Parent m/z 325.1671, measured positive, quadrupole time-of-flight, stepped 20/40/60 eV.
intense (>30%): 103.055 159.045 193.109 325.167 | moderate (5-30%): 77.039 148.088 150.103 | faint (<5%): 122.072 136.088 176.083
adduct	[M+H]+
neutral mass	324.1586
formula	C18H20N4O2
fragments	193.109 C9H13N4O+; 159.045 C10H7O2+; 103.055 C8H7+
smiles	Cc1nc(C2CCCN(C(=O)c3cc4c(C)cccc4o3)C2)n[nH]1
name	1-(4-methyl-1-benzofuran-2-carbonyl)-3-(5-methyl-1H-1,2,4-triazol-3-yl)piperidine
